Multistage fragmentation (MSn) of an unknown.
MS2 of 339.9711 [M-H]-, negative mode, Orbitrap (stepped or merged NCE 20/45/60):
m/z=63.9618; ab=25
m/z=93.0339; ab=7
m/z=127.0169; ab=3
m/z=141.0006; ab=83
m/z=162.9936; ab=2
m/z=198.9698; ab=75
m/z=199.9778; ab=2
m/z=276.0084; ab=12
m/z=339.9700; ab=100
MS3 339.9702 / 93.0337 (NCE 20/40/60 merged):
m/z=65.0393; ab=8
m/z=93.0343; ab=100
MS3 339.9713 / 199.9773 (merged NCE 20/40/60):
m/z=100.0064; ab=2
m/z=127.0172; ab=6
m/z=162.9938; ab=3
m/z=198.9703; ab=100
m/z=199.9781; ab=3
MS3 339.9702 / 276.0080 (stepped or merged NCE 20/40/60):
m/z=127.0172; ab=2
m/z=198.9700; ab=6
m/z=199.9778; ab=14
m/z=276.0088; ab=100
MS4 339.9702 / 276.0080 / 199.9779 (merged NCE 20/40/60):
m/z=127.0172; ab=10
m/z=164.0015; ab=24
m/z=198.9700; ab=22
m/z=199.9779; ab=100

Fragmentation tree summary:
C13H8Cl2N3O2S-, minus C6H4O2S gives C7H4Cl2N3-
Top-ranked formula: C13H9Cl2N3O2S
Any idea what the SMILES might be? c1cccc(S(=O)(=O)Nc2nc3cc(Cl)c(Cl)cc3[nH]2)c1
